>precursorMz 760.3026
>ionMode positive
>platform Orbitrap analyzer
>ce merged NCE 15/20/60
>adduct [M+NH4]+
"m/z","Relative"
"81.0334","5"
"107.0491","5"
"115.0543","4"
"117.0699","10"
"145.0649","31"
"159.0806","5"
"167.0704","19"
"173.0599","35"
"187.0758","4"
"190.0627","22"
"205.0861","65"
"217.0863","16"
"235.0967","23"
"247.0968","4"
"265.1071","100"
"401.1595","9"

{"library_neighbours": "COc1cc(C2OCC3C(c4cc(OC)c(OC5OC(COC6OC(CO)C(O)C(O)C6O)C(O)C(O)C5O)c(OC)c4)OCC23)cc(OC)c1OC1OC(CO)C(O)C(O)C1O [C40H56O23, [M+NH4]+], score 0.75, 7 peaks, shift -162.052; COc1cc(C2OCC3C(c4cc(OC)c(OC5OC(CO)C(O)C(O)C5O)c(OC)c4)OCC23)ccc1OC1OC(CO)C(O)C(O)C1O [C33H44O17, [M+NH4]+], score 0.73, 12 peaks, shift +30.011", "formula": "C34H46O18", "fragments": "265.1071 C14H17O5+; 235.0967 C13H15O4+; 205.0861 C12H13O3+; 173.0599 C11H9O2+; 145.0649 C10H9O+", "rdbe": "12", "class": "Lignan glycosides", "np_class": "Shikimates and Phenylpropanoids; Lignans", "name": "Liriodendrin", "smiles": "COc1cc(C2OCC3C(c4cc(OC)c(OC5OC(CO)C(O)C(O)C5O)c(OC)c4)OCC23)cc(OC)c1OC1OC(CO)C(O)C(O)C1O", "reported_from": "Eleutherococcus senticosus, Viscum album, Kalopanax septemlobus, Sargentodoxa cuneata and others"}
